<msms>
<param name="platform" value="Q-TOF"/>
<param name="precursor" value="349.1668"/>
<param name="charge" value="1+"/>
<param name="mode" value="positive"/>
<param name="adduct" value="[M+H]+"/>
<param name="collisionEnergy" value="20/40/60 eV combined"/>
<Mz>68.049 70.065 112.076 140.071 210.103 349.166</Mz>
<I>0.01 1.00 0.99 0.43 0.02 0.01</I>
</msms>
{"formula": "C20H20N4O2", "smiles": "CC(=O)N1CCCC1C(=O)Nc1ccc(-n2ncc3ccccc32)cc1"}
